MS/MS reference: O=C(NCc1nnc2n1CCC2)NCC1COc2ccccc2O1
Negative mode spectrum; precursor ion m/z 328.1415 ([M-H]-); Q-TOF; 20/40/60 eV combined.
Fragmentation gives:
M/Z = 108.0217,108.0237,109.0301,164.0748,328.1398
relative abundance = 7,9,100,14,14
ion = C4H2N3O-,C6H4O2-,C6H5O2-,C9H10NO2-,-
